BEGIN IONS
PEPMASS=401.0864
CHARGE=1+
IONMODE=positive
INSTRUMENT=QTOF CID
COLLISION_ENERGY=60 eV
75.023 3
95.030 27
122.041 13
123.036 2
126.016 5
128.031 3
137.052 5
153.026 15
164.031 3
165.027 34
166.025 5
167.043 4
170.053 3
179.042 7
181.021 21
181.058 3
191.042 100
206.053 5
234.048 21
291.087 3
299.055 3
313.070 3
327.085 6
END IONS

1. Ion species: [M+H]+
2. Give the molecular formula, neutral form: C19H11F3N4O3
3. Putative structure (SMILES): O=C(O)CCc1nc2cc(F)c(F)cc2c2nc(=O)c(-c3ccc(F)cc3)nn12
